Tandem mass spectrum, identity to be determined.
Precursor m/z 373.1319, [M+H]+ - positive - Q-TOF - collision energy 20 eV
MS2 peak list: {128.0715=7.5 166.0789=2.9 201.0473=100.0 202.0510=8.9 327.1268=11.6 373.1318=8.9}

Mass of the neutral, [M+H]+ basis: 373.1319 - 1.0073 = 372.1246 Da
Formula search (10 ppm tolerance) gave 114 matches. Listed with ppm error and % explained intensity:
C10H24N6O5S2 -0.9 ppm, 100%
C20H21ClN2O3 +1.5 ppm, 100%
C19H21N2O4P +2.0 ppm, 100%
C16H14F2N8O -3.3 ppm, 100%
C18H17FN4O4 +3.3 ppm, 100%
Both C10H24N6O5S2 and C20H21ClN2O3 rationalize the MS/MS pattern to the same extent, and the correct formula is C20H21ClN2O3 (+1.5 ppm, RDBE 11).
Key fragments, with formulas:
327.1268 C19H20ClN2O+, loss of formic acid (or H2O + CO) (CH2O2)
201.0473 C13H10Cl+, loss of C7H12N2O3
128.0715 C6H10NO2+, loss of C14H12ClNO
Substructures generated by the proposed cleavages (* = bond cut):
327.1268 *C1CCCN1CC(=O)NC(c1ccccc1)c1cccc(Cl)c1
201.0473 *C(c1ccccc1)c1cccc(Cl)c1
128.0715 *CN1CCCC1C(=O)O
The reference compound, O=C(CN1CCCC1C(=O)O)NC(c1ccccc1)c1cccc(Cl)c1, has the formula C20H21ClN2O3.
